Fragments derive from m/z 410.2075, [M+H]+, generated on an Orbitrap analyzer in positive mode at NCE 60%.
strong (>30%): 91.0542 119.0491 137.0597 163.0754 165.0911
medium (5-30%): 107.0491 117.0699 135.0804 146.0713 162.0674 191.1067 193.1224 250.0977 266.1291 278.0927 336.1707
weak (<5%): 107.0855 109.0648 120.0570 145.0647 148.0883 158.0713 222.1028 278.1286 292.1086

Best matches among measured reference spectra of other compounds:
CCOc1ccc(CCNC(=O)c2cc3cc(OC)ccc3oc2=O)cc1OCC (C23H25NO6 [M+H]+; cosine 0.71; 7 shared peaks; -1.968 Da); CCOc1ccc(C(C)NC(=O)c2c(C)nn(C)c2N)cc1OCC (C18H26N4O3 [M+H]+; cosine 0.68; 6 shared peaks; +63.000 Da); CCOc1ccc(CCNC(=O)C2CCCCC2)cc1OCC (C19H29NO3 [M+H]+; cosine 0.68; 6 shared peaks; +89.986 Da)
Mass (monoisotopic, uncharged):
409.2002
Which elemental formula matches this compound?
C23H27N3O4
Q: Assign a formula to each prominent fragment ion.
191.1067 C12H15O2+, 165.0911 C10H13O2+, 163.0754 C10H11O2+, 146.0713 C8H8N3+, 137.0597 C8H9O2+, 119.0491 C8H7O+, 107.0491 C7H7O+, 91.0542 C7H7+
Elucidated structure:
CCOC(=O)c1nc(NCCc2ccc(OCC)c(OCC)c2)c2ccccc2n1
